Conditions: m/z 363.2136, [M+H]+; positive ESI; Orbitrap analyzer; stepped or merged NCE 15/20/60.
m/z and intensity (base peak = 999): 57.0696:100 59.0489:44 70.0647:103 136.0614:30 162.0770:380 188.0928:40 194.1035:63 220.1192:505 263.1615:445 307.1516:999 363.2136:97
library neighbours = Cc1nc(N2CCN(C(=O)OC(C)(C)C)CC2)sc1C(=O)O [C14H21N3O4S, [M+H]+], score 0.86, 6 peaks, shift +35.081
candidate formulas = C17H26N6O3 (-0.9 ppm), C12H27ClN10O (+1.5 ppm), C9H28ClFN10O2 (-1.7 ppm), C19H35ClO2S (+4.7 ppm); 21 CHNOPSFCl formulas within 5 ppm
formula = C17H26N6O3
precursor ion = C17H27N6O3+
fragments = 307.1516 C13H19N6O3+, 263.1615 C12H19N6O+, 220.1192 C10H14N5O+
diagnostic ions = 136.0614 = protonated adenine, 57.0696 = butyl cation
smiles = COCCn1cnc2c(N3CCN(C(=O)OC(C)(C)C)CC3)ncnc21
